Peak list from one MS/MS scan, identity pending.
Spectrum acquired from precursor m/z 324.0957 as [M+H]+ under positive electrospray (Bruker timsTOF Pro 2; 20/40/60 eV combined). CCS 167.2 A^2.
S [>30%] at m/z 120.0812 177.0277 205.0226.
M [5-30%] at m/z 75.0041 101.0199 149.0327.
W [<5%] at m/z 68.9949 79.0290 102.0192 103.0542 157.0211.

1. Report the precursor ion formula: C15H13F3N3O2+
2. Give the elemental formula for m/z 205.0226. C7H4F3N2O2+
3. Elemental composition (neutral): C15H12F3N3O2
4. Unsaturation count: 10
5. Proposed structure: O=C(Cn1nc(C(F)(F)F)ccc1=O)N1CCc2ccccc21
6. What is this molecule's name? 2-[2-(2,3-dihydro-1H-indol-1-yl)-2-oxoethyl]-6-(trifluoromethyl)-2,3-dihydropyridazin-3-one
